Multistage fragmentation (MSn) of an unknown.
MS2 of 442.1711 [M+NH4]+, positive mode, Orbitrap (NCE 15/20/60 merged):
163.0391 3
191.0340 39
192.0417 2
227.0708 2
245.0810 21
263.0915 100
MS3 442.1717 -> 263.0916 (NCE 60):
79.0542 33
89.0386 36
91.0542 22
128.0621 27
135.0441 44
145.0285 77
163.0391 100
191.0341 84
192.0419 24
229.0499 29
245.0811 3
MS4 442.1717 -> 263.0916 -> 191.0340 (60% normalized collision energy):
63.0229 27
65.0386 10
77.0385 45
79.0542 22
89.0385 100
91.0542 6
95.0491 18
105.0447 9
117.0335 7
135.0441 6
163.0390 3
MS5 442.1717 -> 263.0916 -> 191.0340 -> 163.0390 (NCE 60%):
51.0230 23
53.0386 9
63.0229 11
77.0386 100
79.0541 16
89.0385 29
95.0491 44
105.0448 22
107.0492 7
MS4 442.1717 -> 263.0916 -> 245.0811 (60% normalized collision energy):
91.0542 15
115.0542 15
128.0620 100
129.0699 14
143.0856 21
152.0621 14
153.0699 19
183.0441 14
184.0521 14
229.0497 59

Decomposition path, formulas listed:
C20H28NO10+ -(C6H13NO5)-> C14H15O5+ -(C4H8O)-> C10H7O4+ -(CO)-> C9H7O3+
C20H28NO10+ -(C6H13NO5)-> C14H15O5+ -(H2O)-> C14H13O4+
FORMULA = C20H24O10
CLASS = Coumarins and derivatives / Coumarin glycosides
NAME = Rutarin
SMILES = c1c2c(c(OC3OC(CO)C(O)C(O)C3O)c3oc(=O)ccc13)OC(C(C)(C)O)C2
